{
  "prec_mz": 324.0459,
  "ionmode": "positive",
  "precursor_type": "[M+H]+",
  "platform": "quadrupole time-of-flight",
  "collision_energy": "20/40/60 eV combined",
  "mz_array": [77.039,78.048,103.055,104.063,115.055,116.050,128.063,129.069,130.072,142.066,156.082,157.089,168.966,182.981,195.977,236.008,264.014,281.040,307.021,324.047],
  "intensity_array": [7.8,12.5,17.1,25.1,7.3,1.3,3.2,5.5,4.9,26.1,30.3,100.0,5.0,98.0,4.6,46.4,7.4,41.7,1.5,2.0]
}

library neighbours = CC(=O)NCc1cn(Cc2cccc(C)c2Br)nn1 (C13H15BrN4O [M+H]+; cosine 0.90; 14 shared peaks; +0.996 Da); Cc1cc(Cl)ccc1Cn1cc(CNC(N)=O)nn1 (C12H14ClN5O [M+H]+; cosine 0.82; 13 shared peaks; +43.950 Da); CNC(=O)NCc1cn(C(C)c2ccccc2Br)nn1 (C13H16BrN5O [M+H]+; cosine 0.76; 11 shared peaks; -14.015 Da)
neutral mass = 323.0382
formula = C12H14BrN5O
fragments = 281.040 C11H14BrN4+, 182.981 C8H8Br+, 104.063 C8H8+
neutral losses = CHNO (isocyanic acid) to 281.040
diagnostic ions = 77.039 = phenyl
smiles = Cc1cccc(Cn2cc(CNC(N)=O)nn2)c1Br
